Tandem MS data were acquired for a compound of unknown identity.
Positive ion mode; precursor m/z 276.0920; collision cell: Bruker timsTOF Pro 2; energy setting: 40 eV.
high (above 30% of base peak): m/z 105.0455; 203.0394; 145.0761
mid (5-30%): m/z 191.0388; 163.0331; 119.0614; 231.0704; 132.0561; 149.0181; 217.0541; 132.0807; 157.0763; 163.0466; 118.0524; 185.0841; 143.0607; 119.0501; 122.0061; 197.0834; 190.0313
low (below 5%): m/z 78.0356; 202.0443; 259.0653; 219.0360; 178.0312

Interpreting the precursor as [M+H]+ gives M = 276.0920 - 1.0073, i.e. 275.0847 Da.
A 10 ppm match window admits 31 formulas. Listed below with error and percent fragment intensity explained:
C12H13N5OS +2.3 ppm, 99%
C10H15FN3O3P +4.4 ppm, 91%
C9H11F2N5O3 +6.3 ppm, 93%
C14H14ClN3O +7.9 ppm, 91%
C13H14N3O2P +8.6 ppm, 89%
Preferred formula C12H13N5OS -- +2.3 ppm, RDBE 9, strongest fragment support.
Observed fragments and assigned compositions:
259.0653 C12H11N4OS+, loss of ammonia (H3N)
231.0704 C11H11N4S+, loss of formamide (or NH3 + CO) (CH3NO)
219.0360 C9H7N4OS+, loss of C3H7N
217.0541 C10H9N4S+, loss of C2H5NO
203.0394 C9H7N4S+, loss of C3H7NO
202.0443 C10H8N3S+, loss of C2H6N2O
191.0388 C8H7N4S+, loss of C4H7NO
The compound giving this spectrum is 2-{[4-(prop-2-en-1-yl)-5-(pyridin-4-yl)-4H-1,2,4-triazol-3-yl]sulfanyl}acetamide, C12H13N5OS, SMILES O=C(N)CSc1nnc(-c2ccncc2)n1CC=C.
